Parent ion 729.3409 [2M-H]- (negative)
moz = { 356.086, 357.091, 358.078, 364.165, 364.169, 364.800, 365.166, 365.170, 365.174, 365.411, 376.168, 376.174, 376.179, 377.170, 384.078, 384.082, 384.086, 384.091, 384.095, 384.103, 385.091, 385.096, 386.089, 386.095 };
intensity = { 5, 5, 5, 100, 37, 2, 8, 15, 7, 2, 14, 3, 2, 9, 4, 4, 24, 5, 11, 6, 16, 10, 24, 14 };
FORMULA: C21H23N3O3
FRAGMENTS: 364.165 C21H22N3O3-
INSTRUMENT: Bruker timsTOF Pro 2
COLLISION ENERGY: 20/40/60 eV combined
CCS: 271.7
